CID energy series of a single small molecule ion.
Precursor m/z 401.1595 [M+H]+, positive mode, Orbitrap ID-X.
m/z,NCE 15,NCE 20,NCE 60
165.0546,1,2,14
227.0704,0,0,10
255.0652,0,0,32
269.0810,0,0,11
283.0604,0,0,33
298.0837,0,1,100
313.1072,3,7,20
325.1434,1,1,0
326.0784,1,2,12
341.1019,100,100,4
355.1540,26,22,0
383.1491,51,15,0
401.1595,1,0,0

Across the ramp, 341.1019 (C19H17O6+) is the base peak at the low end and 298.0837 (C17H14O5+) at the high end.
{"fragments": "383.1491 C22H23O6+; 355.1540 C21H23O5+; 341.1019 C19H17O6+; 326.0784 C18H14O6+; 313.1072 C18H17O5+; 298.0837 C17H14O5+; 283.0604 C16H11O5+; 269.0810 C16H13O4+", "formula": "C22H24O7", "class": "Tannins", "smiles": "C1(=O)C(OC)=C(OC)C=C2CC(C)C3(C)C(O)c4cc5c(c(OC)c4C123)OCO5", "name": "Heteroclitin G", "main_genus": "Kadsura"}
